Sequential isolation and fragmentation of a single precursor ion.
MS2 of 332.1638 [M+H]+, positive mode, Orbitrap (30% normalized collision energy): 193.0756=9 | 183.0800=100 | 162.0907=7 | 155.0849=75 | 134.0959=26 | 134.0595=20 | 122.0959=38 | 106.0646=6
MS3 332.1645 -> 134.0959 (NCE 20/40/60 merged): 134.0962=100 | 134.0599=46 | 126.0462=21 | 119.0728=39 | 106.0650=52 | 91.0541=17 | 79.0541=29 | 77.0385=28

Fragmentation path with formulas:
C22H22NO2+ -(C13H10O2)-> C9H12N+
1. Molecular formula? C22H21NO2
2. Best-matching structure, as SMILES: c1cc(NC(=O)COc2ccccc2-c2ccccc2)ccc1CC
